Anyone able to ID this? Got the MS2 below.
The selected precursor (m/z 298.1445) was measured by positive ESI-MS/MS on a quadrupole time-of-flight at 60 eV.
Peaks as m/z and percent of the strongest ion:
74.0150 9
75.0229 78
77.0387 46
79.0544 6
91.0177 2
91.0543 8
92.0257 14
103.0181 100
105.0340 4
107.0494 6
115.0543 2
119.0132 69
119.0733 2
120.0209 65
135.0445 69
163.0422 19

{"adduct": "[M+H]+", "neutral_mass": "297.1365", "formula": "C18H19NO3", "groups": "ester, amide, methoxy, benzene ring", "smiles": "CCc1cccc(C)c1NC(=O)c1ccc(C(=O)OC)cc1"}
